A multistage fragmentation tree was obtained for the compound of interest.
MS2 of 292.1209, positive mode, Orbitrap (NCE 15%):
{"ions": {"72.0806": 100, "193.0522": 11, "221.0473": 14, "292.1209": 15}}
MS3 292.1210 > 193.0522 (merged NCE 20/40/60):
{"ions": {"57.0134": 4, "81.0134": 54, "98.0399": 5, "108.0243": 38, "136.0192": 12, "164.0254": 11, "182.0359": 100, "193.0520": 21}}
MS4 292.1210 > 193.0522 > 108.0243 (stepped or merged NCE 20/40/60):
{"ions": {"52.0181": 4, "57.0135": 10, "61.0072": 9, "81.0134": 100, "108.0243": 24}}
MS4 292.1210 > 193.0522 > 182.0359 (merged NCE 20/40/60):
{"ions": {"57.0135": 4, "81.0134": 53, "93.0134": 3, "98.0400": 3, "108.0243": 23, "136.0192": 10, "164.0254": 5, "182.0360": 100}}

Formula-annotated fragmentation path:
C13H15FN5O2+ -(C5H9NO)-> C8H6FN4O+
Determine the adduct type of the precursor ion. [M+H]+. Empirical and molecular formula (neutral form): C13H14FN5O2. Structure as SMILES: O=C(NCC(=O)N1CCCC1)c1cc(F)cc2n[nH]nc12.
